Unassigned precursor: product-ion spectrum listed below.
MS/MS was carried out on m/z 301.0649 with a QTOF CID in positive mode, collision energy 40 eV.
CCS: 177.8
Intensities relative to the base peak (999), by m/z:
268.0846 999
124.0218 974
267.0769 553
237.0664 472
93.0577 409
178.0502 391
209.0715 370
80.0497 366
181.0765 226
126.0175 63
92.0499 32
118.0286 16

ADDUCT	[M+H]+
FORMULA	C15H12N2O3S
SMILES	COC(=O)c1ccc2nc(SCc3ccncc3)oc2c1
